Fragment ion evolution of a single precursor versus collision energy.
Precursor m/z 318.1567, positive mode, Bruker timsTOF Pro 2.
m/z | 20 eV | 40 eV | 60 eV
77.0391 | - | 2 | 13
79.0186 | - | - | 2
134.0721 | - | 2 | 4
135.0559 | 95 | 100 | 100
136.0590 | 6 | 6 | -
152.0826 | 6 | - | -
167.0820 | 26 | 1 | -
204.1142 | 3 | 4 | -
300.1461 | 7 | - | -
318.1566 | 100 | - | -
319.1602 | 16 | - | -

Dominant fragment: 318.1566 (C15H20N5O3+) at low energy, 135.0559 (C7H7N2O+) at high energy.
{"adduct": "[M+H]+", "fragments": "167.0820 C8H11N2O2+, 135.0559 C7H7N2O+", "formula": "C15H19N5O3", "smiles": "Cn1cc(OC2COCC2NC(=O)c2cc3n(n2)CCC3)cn1"}
